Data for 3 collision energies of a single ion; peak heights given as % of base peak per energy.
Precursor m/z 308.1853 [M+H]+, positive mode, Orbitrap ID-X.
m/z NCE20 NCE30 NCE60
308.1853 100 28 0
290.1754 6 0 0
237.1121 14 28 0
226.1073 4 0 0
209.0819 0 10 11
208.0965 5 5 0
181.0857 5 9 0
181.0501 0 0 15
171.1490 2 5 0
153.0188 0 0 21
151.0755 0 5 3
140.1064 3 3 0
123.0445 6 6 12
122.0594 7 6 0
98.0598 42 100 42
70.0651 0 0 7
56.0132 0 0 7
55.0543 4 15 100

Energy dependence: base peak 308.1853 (C17H26NO4+) at low CE -> 55.0543 (C4H7+) at high CE.
1. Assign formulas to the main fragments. 237.1121 C13H17O4+; 209.0819 C11H13O4+; 98.0598 C5H8NO+; 55.0543 C4H7+
2. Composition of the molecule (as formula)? C17H25NO4
3. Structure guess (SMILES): CCOc1cc(C(=O)N2CCCC2)cc(OCC)c1OCC
